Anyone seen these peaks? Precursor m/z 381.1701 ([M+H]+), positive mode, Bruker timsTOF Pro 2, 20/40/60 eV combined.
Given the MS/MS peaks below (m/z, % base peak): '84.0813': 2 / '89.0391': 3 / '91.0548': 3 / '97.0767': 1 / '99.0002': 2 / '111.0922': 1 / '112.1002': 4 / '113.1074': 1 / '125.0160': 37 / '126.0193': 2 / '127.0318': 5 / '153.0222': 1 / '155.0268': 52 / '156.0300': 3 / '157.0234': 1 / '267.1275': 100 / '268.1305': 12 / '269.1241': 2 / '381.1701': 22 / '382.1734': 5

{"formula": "C18H25ClN4O3", "smiles": "COCc1noc(C(C)N2CCN(Cc3cc(Cl)ccc3OC)CC2)n1"}
